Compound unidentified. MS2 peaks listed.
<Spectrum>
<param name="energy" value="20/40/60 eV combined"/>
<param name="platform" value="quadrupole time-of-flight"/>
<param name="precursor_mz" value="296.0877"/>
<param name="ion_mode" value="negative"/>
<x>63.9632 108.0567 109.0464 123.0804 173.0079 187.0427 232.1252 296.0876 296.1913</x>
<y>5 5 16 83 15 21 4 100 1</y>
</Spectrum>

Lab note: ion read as [M-H]-, so M = 296.0877 + 1.0073 = 297.0950 Da.
35 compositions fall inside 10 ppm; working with C13H16FN3O2S (+0.8 ppm; RDBE 7).
Interpreting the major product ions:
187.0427 C6H9N3O2S-, loss of C7H6F
173.0079 C7H6FO2S-, loss of C6H9N3
109.0464 C7H6F-, loss of C6H9N3O2S
108.0567 C5H6N3-, loss of C8H9FO2S
63.9632 O2S-, loss of C13H15FN3
Bond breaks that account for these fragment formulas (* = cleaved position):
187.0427 *S(=O)(=O)Nc1cc(C(C)C)n[nH]1
173.0079 *S(=O)(=O)Cc1cccc(F)c1
109.0464 *Cc1cccc(F)c1
Everything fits CC(C)c1cc(NS(=O)(=O)Cc2cccc(F)c2)[nH]n1, a C13H16FN3O2S molecule.
